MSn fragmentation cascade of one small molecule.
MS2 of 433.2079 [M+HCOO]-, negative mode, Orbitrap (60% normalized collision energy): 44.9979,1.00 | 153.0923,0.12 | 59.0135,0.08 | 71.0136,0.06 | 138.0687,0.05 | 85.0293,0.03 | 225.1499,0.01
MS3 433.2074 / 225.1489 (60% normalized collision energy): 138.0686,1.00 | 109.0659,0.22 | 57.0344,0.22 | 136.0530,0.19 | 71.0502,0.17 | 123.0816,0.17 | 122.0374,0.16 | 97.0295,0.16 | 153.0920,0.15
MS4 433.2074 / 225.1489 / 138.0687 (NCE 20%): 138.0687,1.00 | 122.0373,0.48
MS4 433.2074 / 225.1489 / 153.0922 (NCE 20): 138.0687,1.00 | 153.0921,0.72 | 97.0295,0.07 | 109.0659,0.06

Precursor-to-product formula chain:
C20H33O10-, minus C7H12O7 gives C13H21O3-, minus C5H11O gives C8H10O2-
C20H33O10-, minus C7H12O7 gives C13H21O3-, minus C4H8O gives C9H13O2-
Identify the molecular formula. C19H32O8. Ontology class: Fatty acyl glycosides. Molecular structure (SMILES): CC(C=CC1(O)C(C)CC(=O)CC1(C)C)OC1OC(CO)C(O)C(O)C1O. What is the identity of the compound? Dihydroroseoside.
